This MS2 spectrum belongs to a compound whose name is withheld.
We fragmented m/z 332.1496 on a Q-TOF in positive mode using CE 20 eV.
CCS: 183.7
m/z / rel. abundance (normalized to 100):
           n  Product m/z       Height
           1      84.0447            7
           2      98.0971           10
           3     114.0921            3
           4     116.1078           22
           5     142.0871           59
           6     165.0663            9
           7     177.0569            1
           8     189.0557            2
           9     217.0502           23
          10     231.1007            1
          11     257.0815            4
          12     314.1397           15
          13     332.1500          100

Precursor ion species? [M+H]+. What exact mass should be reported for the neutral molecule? 331.1420. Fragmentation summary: 314.1397 C18H20NO4+, 257.0815 C15H13O4+, 217.0502 C12H9O4+, 142.0871 C7H12NO2+, 116.1078 C6H14NO+, 114.0921 C6H12NO+, 98.0971 C6H12N+, 84.0447 C4H6NO+. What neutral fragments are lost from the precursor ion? H2O (water) to 314.1397. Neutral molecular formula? C18H21NO5. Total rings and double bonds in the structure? 9. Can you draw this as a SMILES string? COc1ccc2c(CC(=O)N3CC(C)OC(C)C3)cc(=O)oc2c1.
